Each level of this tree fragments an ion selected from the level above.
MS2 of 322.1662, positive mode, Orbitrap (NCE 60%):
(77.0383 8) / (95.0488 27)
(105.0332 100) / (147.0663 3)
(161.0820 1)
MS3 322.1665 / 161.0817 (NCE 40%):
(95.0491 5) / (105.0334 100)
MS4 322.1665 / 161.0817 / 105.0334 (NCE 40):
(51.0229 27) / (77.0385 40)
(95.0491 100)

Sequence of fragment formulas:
C18H20N5O+, minus C10H11NO gives C8H9N4+
Which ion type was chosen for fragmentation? [M+H]+
What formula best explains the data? C18H19N5O
Resolved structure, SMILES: O=C(c1ccccc1)N1CCCN(c2ncnc3[nH]ccc23)CC1
